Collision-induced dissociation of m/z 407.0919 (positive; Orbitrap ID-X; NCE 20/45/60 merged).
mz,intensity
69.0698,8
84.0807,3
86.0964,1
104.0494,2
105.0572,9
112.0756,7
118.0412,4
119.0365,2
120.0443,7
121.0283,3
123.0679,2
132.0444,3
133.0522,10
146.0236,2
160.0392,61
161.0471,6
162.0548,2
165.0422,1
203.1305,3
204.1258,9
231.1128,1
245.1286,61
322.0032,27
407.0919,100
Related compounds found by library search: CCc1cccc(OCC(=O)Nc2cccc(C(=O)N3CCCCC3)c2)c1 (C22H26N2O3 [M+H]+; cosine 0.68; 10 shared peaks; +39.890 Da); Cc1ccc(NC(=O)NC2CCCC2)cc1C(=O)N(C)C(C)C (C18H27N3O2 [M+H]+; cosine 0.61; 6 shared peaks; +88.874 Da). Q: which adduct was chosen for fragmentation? [M+H]+. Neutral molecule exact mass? 406.0851. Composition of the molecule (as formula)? C20H20Cl2N2O3. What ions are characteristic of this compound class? 84.0807 = tetrahydropyridinium (piperidine type). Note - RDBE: 11. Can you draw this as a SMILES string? O=C(COc1ccc(Cl)cc1Cl)Nc1ccc(C(=O)N2CCCCC2)cc1.
